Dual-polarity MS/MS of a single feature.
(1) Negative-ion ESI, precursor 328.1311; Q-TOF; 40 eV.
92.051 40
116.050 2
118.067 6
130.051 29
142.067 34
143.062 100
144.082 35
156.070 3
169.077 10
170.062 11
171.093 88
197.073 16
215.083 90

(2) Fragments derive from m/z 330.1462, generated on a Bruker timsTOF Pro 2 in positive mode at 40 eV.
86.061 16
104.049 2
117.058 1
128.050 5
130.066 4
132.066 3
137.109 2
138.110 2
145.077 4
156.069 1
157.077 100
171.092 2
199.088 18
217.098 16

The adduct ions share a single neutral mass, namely 329.1384 from 328.1311 as [M-H]-; 329.1389 from 330.1462 as [M+H]+.
{"formula": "C17H19N3O4", "fragments": "from the [M+H]+ precursor, 199.088 C12H11N2O+; 157.077 C10H9N2+; 145.077 C9H9N2+; 128.050 C9H6N+; 86.061 C4H8NO+", "smiles": "O=C(O)C1COCCN1C(=O)CCc1cnn(-c2ccccc2)c1"}
